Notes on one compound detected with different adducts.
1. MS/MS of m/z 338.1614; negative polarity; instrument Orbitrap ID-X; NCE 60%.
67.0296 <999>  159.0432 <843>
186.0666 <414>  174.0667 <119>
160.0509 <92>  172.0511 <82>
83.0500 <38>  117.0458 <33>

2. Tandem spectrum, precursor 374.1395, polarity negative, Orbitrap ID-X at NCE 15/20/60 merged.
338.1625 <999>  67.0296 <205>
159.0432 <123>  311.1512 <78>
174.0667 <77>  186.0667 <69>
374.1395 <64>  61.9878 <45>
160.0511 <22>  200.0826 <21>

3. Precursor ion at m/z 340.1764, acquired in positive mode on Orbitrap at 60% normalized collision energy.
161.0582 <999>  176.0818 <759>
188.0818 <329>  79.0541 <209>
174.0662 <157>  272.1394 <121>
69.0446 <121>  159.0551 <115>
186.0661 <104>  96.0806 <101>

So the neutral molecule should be 339.1687 from 338.1614 as [M-H]-; 339.1701 from 374.1395 as [M+Cl]-; 339.1691 from 340.1764 as [M+H]+.
1. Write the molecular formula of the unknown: C18H21N5O2
2. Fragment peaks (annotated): from the [M-H]- precursor, 186.0666 C10H8N3O-, 174.0667 C9H8N3O-, 160.0509 C8H6N3O-, 159.0432 C8H5N3O-, 67.0296 C3H3N2-
3. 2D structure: COc1cccc2c(NC3CC(Cn4ccnc4)CC3O)ncnc12
